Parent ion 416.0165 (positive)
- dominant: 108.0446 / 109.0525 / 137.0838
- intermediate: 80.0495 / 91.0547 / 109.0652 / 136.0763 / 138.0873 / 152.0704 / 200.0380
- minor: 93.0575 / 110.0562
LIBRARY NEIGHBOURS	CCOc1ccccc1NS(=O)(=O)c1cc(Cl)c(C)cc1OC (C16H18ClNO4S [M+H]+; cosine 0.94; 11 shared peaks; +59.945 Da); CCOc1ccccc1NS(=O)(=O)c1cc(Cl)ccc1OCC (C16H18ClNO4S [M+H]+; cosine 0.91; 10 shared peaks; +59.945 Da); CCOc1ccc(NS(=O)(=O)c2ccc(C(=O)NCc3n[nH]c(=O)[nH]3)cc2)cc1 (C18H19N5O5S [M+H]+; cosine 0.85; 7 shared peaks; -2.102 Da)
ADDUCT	[M+H]+
NEUTRAL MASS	415.0089
FORMULA	C16H18BrNO5S
SMILES	CCOc1ccccc1NS(=O)(=O)c1cc(OC)c(Br)cc1OC
INSTRUMENT	Bruker timsTOF Pro 2
COLLISION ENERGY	20/40/60 eV combined
CCS	187.2
